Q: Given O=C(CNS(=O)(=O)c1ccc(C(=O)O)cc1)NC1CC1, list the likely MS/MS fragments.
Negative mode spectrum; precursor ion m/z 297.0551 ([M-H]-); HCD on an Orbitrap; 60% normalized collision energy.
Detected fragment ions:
# large, 30-100%
63.962 [O2S-], 92.051, 141.002 [C6H5O2S-], 156.013 [C6H6NO2S-]
# medium, 5-30%
79.981 [H2NO2S-], 93.035 [C6H5O-], 113.072 [C5H9N2O-], 121.030 [C7H5O2-]
